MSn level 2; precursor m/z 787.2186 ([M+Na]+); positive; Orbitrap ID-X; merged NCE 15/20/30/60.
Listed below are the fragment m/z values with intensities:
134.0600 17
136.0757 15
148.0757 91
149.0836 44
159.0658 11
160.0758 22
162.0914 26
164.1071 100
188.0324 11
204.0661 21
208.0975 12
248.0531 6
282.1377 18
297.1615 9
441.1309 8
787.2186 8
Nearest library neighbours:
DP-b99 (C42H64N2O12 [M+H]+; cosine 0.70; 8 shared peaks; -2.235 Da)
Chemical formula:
C34H40N2O18
Major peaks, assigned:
208.0975 C11H14NO3+, 204.0661 C11H10NO3+
Compound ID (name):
Bapta-am
Tentative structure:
O=C(C)OCOC(=O)CN(CC(=O)OCOC(C)=O)c1ccccc1OCCOc1ccccc1N(CC(=O)OCOC(C)=O)CC(=O)OCOC(C)=O
